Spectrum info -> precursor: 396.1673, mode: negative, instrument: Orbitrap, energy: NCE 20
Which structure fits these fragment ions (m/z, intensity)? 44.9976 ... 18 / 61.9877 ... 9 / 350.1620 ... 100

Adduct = [M+HCOO]-
Neutral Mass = 351.1695
Candidate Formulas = C19H21N5O2 (-1.2 ppm), C18H25NO6 (+2.6 ppm), C13H26ClF4N3O (-2.7 ppm), C16H30FNO2S2 (-3.1 ppm), C13H27Cl2N7 (-4.0 ppm); 19 CHNOPSFCl formulas within 5 ppm
Formula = C19H21N5O2
Fragments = 350.1620 C19H20N5O2-
Smiles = CN(C)c1cncc(OC2CCN(C(=O)c3ccc4[nH]ccc4c3)C2)n1
